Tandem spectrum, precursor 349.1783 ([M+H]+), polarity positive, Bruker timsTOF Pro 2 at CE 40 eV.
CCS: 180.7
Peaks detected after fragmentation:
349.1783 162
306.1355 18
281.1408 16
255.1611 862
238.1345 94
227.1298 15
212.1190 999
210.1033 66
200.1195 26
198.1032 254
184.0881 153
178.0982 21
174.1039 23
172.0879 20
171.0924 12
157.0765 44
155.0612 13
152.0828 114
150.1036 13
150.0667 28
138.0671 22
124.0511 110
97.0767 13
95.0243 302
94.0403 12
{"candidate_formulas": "C16H29FN2OS2 (+1.4 ppm), C15H28N2O5S (-2.5 ppm), C19H20N6O (+3.3 ppm), C21H26F2S (-3.7 ppm); 51 CHNOPSFCl formulas within 10 ppm", "formula": "C19H20N6O", "smiles": "O=C(c1cc[nH]n1)N1CCCN(c2ccc(-c3ccccc3)nn2)CC1"}
